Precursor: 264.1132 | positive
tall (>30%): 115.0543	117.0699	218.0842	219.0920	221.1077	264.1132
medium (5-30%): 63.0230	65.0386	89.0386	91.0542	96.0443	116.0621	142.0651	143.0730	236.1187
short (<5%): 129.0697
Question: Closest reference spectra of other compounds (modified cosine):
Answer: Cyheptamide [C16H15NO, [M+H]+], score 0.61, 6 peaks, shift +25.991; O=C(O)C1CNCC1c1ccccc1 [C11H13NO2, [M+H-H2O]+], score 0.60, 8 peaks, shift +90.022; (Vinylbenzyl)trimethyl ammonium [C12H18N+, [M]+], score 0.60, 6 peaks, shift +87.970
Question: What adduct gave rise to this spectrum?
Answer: [M+H]+
Question: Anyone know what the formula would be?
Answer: C16H13N3O
Question: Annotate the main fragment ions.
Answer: 236.1187 C15H14N3+; 91.0542 C7H7+; 89.0386 C7H5+; 63.0230 C5H3+
Question: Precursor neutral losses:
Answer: CO (carbon monoxide) to 236.1187
Question: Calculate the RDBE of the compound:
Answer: 12
Question: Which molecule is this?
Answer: DMT1 blocker 2
Question: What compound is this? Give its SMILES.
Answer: O=c1c2c([nH]n1-c1ccccn1)CCc1ccccc1-2
Question: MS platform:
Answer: Orbitrap ID-X, MSn scans merged into one pseudo-MS2
Question: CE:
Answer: merged NCE 20/40/45/60
